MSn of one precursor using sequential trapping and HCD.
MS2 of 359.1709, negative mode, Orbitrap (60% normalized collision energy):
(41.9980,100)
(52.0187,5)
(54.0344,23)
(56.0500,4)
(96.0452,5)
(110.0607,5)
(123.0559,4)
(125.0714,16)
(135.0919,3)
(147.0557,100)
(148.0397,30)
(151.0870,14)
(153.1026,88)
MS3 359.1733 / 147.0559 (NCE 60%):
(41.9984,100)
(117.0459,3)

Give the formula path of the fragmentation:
C18H23N4O4-, minus C10H16N2O3 gives C8H7N2O-
How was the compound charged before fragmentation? [M-H]-
Q: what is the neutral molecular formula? C18H24N4O4
Inferred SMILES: NC(=O)COc1cccc(CNC(=O)N2CCCC2C(=O)NC2CC2)c1
